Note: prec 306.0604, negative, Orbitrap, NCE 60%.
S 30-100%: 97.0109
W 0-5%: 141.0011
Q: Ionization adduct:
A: [M-H]-
Q: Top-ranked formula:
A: C15H14FNO3S
Q: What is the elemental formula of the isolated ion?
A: C15H13FNO3S-
Q: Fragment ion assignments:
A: 141.0011 C6H5O2S-
Q: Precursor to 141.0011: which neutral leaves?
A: C9H8FNO
Q: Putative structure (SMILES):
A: Cc1ccc(C(=O)OCC(=O)Nc2ccc(C)c(F)c2)s1
